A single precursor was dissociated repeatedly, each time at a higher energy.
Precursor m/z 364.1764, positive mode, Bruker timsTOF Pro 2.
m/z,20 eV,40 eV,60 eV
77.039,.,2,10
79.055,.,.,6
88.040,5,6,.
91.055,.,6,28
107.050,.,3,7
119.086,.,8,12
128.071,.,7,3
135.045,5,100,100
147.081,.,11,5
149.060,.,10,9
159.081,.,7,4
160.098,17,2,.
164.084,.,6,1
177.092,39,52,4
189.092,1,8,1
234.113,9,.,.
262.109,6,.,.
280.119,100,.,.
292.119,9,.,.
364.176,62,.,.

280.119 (C14H18NO5+) is most intense at low collision energy but is overtaken by 135.045 (C8H7O2+) at high collision energy.
Q: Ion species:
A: [M+H]+
Q: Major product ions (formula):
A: 280.119 C14H18NO5+; 177.092 C11H13O2+; 160.098 C7H14NO3+; 147.081 C10H11O+; 135.045 C8H7O2+; 119.086 C9H11+; 91.055 C7H7+; 77.039 C6H5+
Q: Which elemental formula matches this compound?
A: C19H25NO6
Q: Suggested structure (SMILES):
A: CC1(C)Cc2cccc(OCC(=O)N(CC(=O)O)C3CCOCC3)c2O1
